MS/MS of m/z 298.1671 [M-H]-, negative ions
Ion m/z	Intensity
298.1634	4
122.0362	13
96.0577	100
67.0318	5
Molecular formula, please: C16H21N5O. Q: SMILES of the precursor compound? O=C(NCCN1CCc2ccccc2C1)NCc1cc[nH]n1. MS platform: Bruker timsTOF Pro 2. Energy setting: 20 eV. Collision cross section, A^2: 173.1.
